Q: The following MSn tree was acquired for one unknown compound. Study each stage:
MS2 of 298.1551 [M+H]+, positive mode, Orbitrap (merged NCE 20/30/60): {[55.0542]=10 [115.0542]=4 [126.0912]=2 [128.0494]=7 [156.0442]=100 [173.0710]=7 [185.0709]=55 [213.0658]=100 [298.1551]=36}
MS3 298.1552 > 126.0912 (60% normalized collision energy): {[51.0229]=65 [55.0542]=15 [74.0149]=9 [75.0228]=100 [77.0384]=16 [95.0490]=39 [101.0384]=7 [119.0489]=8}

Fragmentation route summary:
C17H20N3O2+ -(C10H8N2O)-> C7H12NO+
FORMULA	C17H19N3O2
SMILES	CN(CC1CC1)C(=O)Cn1ccc(-c2ccccc2)nc1=O
